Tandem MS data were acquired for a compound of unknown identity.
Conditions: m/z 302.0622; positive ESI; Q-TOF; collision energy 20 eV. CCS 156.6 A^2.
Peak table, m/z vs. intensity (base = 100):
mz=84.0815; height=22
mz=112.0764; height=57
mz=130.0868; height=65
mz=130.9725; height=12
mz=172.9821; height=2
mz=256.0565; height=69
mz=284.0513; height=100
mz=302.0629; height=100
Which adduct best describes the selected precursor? [M+H]+. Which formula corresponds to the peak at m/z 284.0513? C13H15ClNO2S+. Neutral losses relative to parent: H2O (water) to 284.0513, CH2O2 (formic acid (or H2O + CO)) to 256.0565. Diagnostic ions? 84.0815 = tetrahydropyridinium (piperidine type). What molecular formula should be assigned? C13H16ClNO3S. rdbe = 6. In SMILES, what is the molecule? O=C(O)C1CCCN(C(=O)CCc2cc(Cl)cs2)C1. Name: 1-[3-(4-chlorothiophen-2-yl)propanoyl]piperidine-3-carboxylic acid.
